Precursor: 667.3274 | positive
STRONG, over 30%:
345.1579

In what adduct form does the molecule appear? [2M+Na]+
Suggest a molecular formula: C20H22N2O2
Instrument: Bruker timsTOF Pro 2
Energy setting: 20/40/60 eV combined
Collision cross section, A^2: 264.4
